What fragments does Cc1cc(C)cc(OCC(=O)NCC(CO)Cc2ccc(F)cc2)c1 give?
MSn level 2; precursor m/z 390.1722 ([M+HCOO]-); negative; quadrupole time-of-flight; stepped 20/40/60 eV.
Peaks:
S, >30%: m/z 344.1674 [C20H23FNO3-] 120.0820 [C8H10N-] 286.1621 [C18H21FNO-] 121.0658 [C8H9O-]
M, 5-30%: m/z 75.0094 151.0567 [C9H8FO-]
